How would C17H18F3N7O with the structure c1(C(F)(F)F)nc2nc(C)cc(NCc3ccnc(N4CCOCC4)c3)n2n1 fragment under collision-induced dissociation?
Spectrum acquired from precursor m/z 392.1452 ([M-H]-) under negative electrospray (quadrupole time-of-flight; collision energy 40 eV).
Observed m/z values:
LARGE [>30%]: 188.0314	215.0426	392.1459 [C17H17F3N7O-]. MEDIUM [5-30%]: 119.0363	201.0396 [C7H4F3N4-]	214.0350 [C7H3F3N5-]. SMALL [<5%]: 92.0371	174.0150	175.0231	200.0186 [C6HF3N5-].
CCS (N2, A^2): 193.5
